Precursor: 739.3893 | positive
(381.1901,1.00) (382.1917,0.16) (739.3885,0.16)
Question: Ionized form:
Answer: [2M+Na]+
Question: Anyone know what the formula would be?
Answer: C19H26N4O3
Question: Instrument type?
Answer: Bruker timsTOF Pro 2
Question: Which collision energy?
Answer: 20 eV
Question: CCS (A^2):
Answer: 275.9
